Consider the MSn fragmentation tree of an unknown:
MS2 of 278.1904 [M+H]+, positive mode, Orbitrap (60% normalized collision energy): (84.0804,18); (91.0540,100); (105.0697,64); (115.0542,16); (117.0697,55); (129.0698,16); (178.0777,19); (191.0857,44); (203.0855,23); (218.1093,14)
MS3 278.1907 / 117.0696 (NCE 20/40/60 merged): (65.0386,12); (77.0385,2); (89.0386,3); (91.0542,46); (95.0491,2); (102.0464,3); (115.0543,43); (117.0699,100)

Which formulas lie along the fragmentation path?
C20H24N+, minus C11H15N gives C9H9+
1. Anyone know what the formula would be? C20H23N
2. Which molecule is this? amitriptyline
3. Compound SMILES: CN(C)CCC=C1c2ccccc2CCc2ccccc21
